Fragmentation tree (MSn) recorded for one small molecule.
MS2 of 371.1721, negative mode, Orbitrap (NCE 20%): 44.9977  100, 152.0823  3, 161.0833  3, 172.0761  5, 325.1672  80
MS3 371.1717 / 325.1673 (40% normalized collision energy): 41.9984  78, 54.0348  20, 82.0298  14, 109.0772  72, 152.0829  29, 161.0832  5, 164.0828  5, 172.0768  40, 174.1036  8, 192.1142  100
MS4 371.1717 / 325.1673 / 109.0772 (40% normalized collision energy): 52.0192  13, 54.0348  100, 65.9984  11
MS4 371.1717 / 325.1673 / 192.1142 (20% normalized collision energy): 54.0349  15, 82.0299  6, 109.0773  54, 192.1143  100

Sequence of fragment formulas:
C19H23N4O4-, minus CH2O2 gives C18H21N4O2-, minus C12H12N2O2 gives C6H9N2-
C19H23N4O4-, minus CH2O2 gives C18H21N4O2-, minus C8H7NO gives C10H14N3O-
Adduct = [M+HCOO]-
Formula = C18H22N4O2
Smiles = CCc1nn(C)cc1C(=O)NC1CCC(=O)NC1c1ccccc1
